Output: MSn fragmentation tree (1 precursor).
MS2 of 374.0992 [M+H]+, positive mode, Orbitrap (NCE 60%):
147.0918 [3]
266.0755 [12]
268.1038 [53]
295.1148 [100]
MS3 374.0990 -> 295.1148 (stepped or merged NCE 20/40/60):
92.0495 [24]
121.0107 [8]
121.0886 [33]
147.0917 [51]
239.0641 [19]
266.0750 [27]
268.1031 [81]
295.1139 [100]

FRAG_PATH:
C18H20N3O2S2+ -(CH3O2S)-> C17H17N3S+
Which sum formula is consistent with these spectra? C18H19N3O2S2. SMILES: CCCc1cc(-c2nc(-c3ccc(NS(C)(=O)=O)cc3)cs2)ccn1.
